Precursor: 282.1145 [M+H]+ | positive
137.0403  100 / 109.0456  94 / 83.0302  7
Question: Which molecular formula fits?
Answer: C14H16FNO4
Question: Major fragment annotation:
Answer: 137.0403 C8H6FO+, 109.0456 C7H6F+
Question: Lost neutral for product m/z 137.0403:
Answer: C6H11NO3
Question: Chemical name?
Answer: 2-[4-(5-fluoro-2-methylbenzoyl)morpholin-2-yl]acetic acid
Question: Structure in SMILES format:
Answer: Cc1ccc(F)cc1C(=O)N1CCOC(CC(=O)O)C1
Question: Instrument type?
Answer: Bruker timsTOF Pro 2
Question: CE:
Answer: 40 eV
Question: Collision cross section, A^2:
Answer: 160.1
